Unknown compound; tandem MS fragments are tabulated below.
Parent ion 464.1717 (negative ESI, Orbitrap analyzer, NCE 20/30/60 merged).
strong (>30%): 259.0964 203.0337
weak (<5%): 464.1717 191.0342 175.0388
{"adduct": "[M-H]-", "fragments": "259.0964 C15H15O4-; 203.0337 C11H7O4-", "formula": "C26H27NO7", "smiles": "Cc1cc(=O)oc2c3c(cc(OCC(=O)NC(Cc4ccccc4)C(=O)O)c12)OC(C)(C)CC3"}
